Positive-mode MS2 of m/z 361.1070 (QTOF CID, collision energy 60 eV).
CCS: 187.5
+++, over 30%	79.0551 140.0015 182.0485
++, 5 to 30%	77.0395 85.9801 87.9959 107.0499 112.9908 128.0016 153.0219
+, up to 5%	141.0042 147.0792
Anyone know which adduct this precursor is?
[M+H]+
Molecule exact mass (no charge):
360.0989
Precursor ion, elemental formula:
C17H18ClN4O3+
Fragment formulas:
182.0485 C8H9ClN3+, 153.0219 C7H6ClN2+, 140.0015 C5H3ClN3+, 128.0016 C4H3ClN3+, 112.9908 C4H2ClN2+, 107.0499 C7H7O+, 79.0551 C6H7+, 77.0395 C6H5+
What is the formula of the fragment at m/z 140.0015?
C5H3ClN3+
What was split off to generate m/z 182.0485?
C9H9NO3
Any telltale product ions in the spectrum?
77.0395 = phenyl
Determine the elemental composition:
C17H17ClN4O3
What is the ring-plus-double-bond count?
11
functional_groups:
carboxylic acid; amide; benzene ring; pyrrolidine; pyrimidine; aryl chloride
Propose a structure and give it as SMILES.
O=C(NC(C(=O)O)c1ccccc1)c1nc(N2CCCC2)ncc1Cl
